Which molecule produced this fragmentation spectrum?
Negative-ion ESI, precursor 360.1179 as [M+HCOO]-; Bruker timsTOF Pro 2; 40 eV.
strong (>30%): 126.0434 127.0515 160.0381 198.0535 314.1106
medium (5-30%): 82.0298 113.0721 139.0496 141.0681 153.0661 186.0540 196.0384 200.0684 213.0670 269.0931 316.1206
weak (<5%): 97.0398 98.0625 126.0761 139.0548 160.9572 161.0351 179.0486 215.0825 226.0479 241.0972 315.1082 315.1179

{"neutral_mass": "315.1195", "precursor_ion": "C15H17F3N3O4-", "fragments": "314.1106 C14H15F3N3O2-; 198.0535 C10H7F3N-; 160.0381 C7H5F3N-; 127.0515 C5H7N2O2-; 126.0434 C5H6N2O2-", "neutral_losses": "CH2O2 (formic acid from the adduct) to 314.1106", "formula": "C14H16F3N3O2", "rdbe": "7", "groups": "lactam; urea; benzene ring; trifluoromethyl", "smiles": "CCNC(=O)NC1CCN(c2ccc(C(F)(F)F)cc2)C1=O", "name": "3-ethyl-1-{2-oxo-1-[4-(trifluoromethyl)phenyl]pyrrolidin-3-yl}urea"}
